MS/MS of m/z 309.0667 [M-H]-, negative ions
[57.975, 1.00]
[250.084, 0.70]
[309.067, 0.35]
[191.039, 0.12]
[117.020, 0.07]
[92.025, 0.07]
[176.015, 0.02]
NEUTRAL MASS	310.0749
CANDIDATE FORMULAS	C20H10N2O2 (-0.8 ppm), C11H12FN6O2P (-1.2 ppm), C7H17F3N4O2S2 (-1.7 ppm), C9H15FN4O5S (-2.4 ppm), C13H10N8S (-3.0 ppm); 34 CHNOPSFCl formulas within 5 ppm
FORMULA	C13H10N8S
FRAGMENTS	191.039 C8H7N4S-; 117.020 C5HN4-; 92.025 C4H2N3-
SMILES	Cn1c(Sc2ncc(C#N)c(N)n2)nnc1-c1ccncc1
INSTRUMENT	Orbitrap ID-X
COLLISION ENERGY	NCE 30%
